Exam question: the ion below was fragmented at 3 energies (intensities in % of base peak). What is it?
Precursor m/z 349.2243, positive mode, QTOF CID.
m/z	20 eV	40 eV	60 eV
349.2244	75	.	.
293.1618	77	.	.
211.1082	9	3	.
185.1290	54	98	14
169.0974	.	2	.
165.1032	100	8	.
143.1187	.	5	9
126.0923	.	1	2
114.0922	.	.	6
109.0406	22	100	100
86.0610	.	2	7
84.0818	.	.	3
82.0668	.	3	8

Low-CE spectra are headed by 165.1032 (C9H13N2O+); high-CE spectra are headed by 109.0406 (C5H5N2O+).
1. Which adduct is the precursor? [M+H]+
2. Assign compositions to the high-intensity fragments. 293.1618 C14H21N4O3+; 185.1290 C9H17N2O2+; 165.1032 C9H13N2O+; 109.0406 C5H5N2O+
3. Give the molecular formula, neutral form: C18H28N4O3
4. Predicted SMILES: n1c(C)c(C(=O)N2CCC3OCCN(C(C)=O)C3C2)cn1C(C)(C)C
